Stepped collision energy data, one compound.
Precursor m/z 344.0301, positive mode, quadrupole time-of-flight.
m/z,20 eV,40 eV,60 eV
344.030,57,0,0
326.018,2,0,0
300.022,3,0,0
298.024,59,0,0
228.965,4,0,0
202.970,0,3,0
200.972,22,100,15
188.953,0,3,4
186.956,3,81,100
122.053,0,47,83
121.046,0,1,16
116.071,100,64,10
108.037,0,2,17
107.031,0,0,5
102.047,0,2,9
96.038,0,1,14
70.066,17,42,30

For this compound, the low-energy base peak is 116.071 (C5H10NO2+) and the high-energy base peak is 186.956 (C7H5BrF+).
Adduct	[M+H]+
Formula	C14H15BrFNO3
Smiles	O=C(O)C1CCCN1C(=O)CCc1ccc(Br)cc1F
